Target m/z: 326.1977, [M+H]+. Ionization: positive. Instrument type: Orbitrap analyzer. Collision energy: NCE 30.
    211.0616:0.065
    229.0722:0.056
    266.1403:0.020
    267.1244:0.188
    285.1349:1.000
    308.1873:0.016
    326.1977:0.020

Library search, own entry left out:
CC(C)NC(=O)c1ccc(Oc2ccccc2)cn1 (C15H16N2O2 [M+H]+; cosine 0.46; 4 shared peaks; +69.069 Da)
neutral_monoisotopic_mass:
325.1903
Formula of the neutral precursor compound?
C18H23N5O
Functional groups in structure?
amide; benzene ring
Structural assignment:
CCCNC(=O)c1c(N)n(CC(C)C)c2nc3ccccc3nc12
